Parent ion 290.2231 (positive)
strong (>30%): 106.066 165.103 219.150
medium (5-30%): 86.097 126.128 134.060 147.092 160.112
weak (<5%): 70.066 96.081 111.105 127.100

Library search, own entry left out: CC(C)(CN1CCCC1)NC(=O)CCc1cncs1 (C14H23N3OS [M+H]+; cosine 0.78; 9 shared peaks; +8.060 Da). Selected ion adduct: [M+H]+. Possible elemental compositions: C17H27N3O (+1.4 ppm), C14H28FN3O2 (-2.5 ppm), C16H32ClNO (-4.9 ppm); 5 CHNOPSFCl formulas within 10 ppm. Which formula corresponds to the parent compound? C17H27N3O. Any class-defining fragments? 70.066 = pyrrolinium (proline/pyrrolidine immonium). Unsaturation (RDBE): 6. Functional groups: amide; tertiary amine; pyridine; pyrrolidine. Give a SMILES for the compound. CN(C(=O)CCc1ccncc1)C(C)(C)CN1CCCC1. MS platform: Bruker timsTOF Pro 2. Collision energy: 40 eV. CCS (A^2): 166.8.
